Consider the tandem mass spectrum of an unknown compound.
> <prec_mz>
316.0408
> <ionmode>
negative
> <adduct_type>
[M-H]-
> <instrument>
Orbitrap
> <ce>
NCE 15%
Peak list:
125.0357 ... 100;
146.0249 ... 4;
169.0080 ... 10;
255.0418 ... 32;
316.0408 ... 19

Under [M-H]-, neutral M equals 316.0408 + 1.0073 = 317.0481 Da.
36 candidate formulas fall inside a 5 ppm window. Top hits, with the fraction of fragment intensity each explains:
C11H12FN3O5S -0.3 ppm, 100%
C7H17ClN5O3PS +0.8 ppm, 100%
C14H11N3O4S +3.3 ppm, 100%
Fragment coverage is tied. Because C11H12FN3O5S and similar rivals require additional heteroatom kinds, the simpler C14H11N3O4S is chosen (+3.3 ppm; RDBE 11).
Here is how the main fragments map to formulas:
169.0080 C6H5N2O2S-, loss of C8H5NO2
146.0249 C8H4NO2-, loss of C6H6N2O2S
125.0357 C5H5N2O2-, loss of C9H5NO2S
Substructures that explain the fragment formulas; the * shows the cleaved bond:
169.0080 *CSCc1cc(=O)[nH]c(=O)[nH]1
146.0249 *N1C(=O)c2ccccc2C1=O
125.0357 *Cc1cc(=O)[nH]c(=O)[nH]1
Final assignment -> 2-({[(2,6-dioxo-1,2,3,6-tetrahydro-4-pyrimidinyl)methyl]sulfanyl}methyl)-1H-isoindole-1,3(2H)-dione, C14H11N3O4S, N1(CSCc2cc(=O)[nH]c(=O)[nH]2)C(=O)c2ccccc2C1=O
